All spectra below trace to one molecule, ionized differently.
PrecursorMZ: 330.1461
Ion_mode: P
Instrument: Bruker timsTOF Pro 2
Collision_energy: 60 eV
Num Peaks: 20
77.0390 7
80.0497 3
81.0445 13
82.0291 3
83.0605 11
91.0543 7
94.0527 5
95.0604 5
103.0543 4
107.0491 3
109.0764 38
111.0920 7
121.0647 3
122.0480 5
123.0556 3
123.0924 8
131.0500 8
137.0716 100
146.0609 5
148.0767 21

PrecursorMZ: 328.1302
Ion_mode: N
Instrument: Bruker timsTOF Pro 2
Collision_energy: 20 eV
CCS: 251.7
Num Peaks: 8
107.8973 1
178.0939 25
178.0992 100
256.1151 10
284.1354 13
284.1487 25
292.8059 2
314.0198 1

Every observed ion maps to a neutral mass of 329.1388 from 330.1461 as [M+H]+, 329.1375 from 328.1302 as [M-H]-.
formula	C17H19N3O4
fragments	from the [M-H]- precursor, 284.1354 C16H18N3O2-
smiles	CCc1cc(C(=O)N2CCOc3ccccc3C2C(=O)O)n(C)n1
name	4-(3-ethyl-1-methyl-1H-pyrazole-5-carbonyl)-2,3,4,5-tetrahydro-1,4-benzoxazepine-5-carboxylic acid
